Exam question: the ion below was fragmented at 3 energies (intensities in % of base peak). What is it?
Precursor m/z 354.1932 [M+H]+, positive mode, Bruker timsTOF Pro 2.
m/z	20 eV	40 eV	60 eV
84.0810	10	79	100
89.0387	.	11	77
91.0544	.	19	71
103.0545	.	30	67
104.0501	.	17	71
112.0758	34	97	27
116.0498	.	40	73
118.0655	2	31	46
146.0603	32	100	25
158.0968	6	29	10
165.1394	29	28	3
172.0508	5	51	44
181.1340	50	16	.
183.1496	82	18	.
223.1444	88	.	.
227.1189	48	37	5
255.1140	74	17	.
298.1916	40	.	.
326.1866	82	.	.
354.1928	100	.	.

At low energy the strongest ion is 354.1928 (C19H24N5O2+), but at high energy 84.0810 (C5H10N+) outgrows it.
Formula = C19H23N5O2
Smiles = O=C(NCC1CC1)C1CCCN(C(=O)c2nn[nH]c2-c2ccccc2)C1
